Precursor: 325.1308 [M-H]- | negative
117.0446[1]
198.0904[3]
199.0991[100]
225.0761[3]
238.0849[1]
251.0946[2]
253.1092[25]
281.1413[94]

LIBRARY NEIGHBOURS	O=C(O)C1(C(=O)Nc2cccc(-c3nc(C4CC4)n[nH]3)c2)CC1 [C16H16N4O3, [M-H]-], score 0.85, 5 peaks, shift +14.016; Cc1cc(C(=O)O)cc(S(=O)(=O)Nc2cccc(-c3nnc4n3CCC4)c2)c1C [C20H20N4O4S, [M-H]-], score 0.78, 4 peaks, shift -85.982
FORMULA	C17H18N4O3
RDBE	11
SMILES	O=C(O)C1(C(=O)Nc2cccc(-c3nc(C4CC4)n[nH]3)c2)CCC1
INSTRUMENT	Bruker timsTOF Pro 2
COLLISION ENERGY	20/40/60 eV combined
CCS	203.4
